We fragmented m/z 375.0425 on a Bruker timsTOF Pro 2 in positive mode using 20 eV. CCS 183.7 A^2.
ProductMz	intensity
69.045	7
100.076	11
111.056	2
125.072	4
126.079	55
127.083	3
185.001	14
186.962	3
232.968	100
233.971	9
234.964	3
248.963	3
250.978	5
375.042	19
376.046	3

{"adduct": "[M+H]+", "formula": "C14H15ClN2O6S", "smiles": "CCc1onc(C)c1NS(=O)(=O)c1cc(OC)c(C(=O)O)cc1Cl", "name": "5-chloro-4-[(5-ethyl-3-methyl-1,2-oxazol-4-yl)sulfamoyl]-2-methoxybenzoic acid"}
